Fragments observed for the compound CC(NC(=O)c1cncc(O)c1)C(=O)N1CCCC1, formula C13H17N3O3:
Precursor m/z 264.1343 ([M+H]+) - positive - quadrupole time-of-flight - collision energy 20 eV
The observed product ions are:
m/z 165.067|100 / 72.082|21 / 193.062|17 / 122.024|7 / 264.135|7
CCS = 172.4
